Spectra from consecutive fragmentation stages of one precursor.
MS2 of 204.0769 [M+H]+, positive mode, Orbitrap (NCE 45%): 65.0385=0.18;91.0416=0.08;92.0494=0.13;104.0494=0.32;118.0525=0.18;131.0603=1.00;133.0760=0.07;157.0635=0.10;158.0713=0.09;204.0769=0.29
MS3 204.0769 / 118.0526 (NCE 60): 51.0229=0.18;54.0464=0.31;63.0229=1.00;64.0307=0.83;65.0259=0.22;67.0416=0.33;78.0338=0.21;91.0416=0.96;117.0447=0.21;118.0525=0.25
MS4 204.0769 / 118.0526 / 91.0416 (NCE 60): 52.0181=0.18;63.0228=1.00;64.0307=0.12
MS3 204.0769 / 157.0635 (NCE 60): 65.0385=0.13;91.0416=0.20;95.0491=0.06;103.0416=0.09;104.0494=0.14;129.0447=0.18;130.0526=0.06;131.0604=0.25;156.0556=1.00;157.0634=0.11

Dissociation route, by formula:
C10H10N3O2+, minus CH3O2 gives C9H7N3+
formula	C10H9N3O2
smiles	C1(c2ccnc3cc(C(=O)O)nn23)CC1
name	7-cyclopropylpyrazolo[1,5-a]pyrimidine-2-carboxylic acid
